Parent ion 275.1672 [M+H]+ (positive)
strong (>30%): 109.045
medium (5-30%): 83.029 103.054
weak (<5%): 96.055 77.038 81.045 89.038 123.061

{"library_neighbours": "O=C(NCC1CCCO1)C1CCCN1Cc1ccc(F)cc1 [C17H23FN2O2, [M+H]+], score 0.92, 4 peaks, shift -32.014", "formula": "C15H19FN4", "name": "2-({[1-(4-fluorophenyl)-2-methylpropyl]amino}methyl)pyrimidin-4-amine", "smiles": "c1(CNC(c2ccc(F)cc2)C(C)C)nccc(N)n1", "instrument": "Bruker timsTOF Pro 2", "collision_energy": "60 eV", "ccs": "163.8"}
